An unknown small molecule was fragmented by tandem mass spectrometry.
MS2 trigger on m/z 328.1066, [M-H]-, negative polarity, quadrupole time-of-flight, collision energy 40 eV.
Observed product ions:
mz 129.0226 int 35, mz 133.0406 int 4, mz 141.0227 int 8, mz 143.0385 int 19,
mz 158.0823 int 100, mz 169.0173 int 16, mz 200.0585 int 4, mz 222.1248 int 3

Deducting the [M-H]- adduct from the precursor gives 328.1066 + 1.0073 = 329.1139 Da.
Considering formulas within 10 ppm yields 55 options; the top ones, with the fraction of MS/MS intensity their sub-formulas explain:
C13H20N3O5P -0.5 ppm, 100%
C12H16FN5O5 +1.0 ppm, 99%
C14H20ClN3O4 -1.1 ppm, 100%
C15H15N5O4 +4.5 ppm, 99%
Fragment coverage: C14H20ClN3O4 equals C13H20N3O5P. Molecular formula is C14H20ClN3O4 (-1.1 ppm, RDBE 6).
MS2 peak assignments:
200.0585 C8H11ClN3O-, loss of C6H8O3
169.0173 C7H6ClN2O-, loss of C7H13NO3
158.0823 C7H12NO3-, loss of C7H7ClN2O
143.0385 C6H8ClN2-, loss of C8H11NO4
141.0227 C6H6ClN2-, loss of C8H13NO4
133.0406 C7H5N2O-, loss of C7H14ClNO3
129.0226 C5H6ClN2-, loss of C9H13NO4
Putative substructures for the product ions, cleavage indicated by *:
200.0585 *CN(*)C(=O)Cn1nc(C)c(Cl)c1C
169.0173 *C(=O)Cn1nc(C)c(Cl)c1C
158.0823 *N(CC(=O)O)C1CCOCC1
143.0385 *Cn1nc(C)c(Cl)c1C
It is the C14H20ClN3O4 compound drawn as Cc1nn(CC(=O)N(CC(=O)O)C2CCOCC2)c(C)c1Cl.
